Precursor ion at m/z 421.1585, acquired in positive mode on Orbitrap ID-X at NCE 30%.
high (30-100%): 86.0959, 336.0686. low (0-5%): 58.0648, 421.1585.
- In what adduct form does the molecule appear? [M+H]+
- Which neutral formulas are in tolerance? C24H24N2O3S (+1.1 ppm), C17H34Cl2O5S (+2.0 ppm), C11H27Cl2FN10S (+2.4 ppm), C13H24ClF3N6O4 (+3.0 ppm); 93 CHNOPSFCl formulas within 5 ppm
- Formula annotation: C24H24N2O3S
- Give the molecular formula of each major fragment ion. 336.0686 C19H14NO3S+, 86.0959 C5H12N+, 58.0648 C3H8N+
- Losses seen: C5H11N (piperidine) to 336.0686
- Predicted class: Organoheterocyclic compounds > Benzopyrans > 1-benzopyrans
- Name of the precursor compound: SZL P1-41
- In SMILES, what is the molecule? CCc1cc2c(=O)c(-c3nc4ccccc4s3)coc2c(CN2CCCCC2)c1O
